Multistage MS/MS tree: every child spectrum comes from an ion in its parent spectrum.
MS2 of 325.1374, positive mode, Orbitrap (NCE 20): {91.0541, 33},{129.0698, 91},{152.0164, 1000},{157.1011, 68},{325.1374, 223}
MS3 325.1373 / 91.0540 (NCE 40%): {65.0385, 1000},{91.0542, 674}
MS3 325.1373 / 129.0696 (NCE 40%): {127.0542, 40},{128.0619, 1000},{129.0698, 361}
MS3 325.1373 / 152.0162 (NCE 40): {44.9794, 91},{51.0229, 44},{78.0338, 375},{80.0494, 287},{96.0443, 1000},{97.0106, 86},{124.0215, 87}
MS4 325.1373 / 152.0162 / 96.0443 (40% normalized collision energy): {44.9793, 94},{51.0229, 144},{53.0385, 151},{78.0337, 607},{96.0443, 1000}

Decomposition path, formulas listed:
C19H21N2OS+, minus C12H14N2OS gives C7H7+
C19H21N2OS+, minus C9H12N2OS gives C10H9+
C19H21N2OS+, minus C12H15N gives C7H6NOS+, minus C2S gives C5H6NO+
- Precursor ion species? [M+H]+
- Which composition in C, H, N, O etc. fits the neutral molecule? C19H20N2OS
- What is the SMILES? CSc1ncccc1C(=O)N1CC2(CC(c3ccccc3)C2)C1
